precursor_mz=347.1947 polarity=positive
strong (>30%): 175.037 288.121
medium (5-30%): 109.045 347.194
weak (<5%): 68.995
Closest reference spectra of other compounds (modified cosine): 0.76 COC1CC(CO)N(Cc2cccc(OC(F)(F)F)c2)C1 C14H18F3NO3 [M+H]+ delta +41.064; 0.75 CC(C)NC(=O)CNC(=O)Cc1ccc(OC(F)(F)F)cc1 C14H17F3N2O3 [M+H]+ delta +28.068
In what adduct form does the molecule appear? [M+H]+
What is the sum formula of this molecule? C17H25F3N2O2
Precursor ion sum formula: C17H26F3N2O2+
Exercise: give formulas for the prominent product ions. 288.121 C14H17F3NO2+; 175.037 C8H6F3O+; 68.995 CF3+
Q: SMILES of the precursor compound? CC(C)NC1(CO)CCN(Cc2ccc(OC(F)(F)F)cc2)CC1
Best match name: {4-[(propan-2-yl)amino]-1-{[4-(trifluoromethoxy)phenyl]methyl}piperidin-4-yl}methanol
MS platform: Bruker timsTOF Pro 2
Energy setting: stepped 20/40/60 eV
Collision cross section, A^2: 177.4
